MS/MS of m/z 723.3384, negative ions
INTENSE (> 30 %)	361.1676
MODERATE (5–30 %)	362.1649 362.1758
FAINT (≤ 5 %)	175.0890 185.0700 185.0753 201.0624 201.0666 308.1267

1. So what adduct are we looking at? [2M-H]-
2. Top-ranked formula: C21H22N4O2
3. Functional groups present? amide, benzene ring, imidazole
4. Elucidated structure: Cc1cc2ncn(CC(=O)Nc3cccc(C(=O)NC4CC4)c3)c2cc1C
5. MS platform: Bruker timsTOF Pro 2
6. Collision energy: 20/40/60 eV combined
7. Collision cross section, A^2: 255.1
